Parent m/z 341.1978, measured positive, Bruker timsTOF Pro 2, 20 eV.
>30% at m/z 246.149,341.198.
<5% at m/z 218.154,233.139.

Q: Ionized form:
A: [M+H]+
Q: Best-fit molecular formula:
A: C19H24N4O2
Q: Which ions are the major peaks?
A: 246.149 C15H20NO2+
Q: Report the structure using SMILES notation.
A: Cc1cccc(OCCN2CCC(C(=O)Nc3ncccn3)CC2)c1
